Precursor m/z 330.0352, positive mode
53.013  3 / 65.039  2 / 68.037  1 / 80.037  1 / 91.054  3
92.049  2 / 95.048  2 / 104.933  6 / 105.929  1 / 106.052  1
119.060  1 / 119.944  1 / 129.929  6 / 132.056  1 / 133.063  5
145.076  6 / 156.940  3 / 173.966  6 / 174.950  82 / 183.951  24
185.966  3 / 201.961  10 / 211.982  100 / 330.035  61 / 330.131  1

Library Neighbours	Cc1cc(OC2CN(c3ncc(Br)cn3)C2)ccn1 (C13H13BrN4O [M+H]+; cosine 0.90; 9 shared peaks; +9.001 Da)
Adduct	[M+H]+
Formula	C14H12BrN5
Rdbe	11
Smiles	c1ccc2ncn(C3CN(c4ncc(Br)cn4)C3)c2c1
Instrument	Orbitrap ID-X, MSn scans merged into one pseudo-MS2
Collision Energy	merged NCE 20/30/40/60
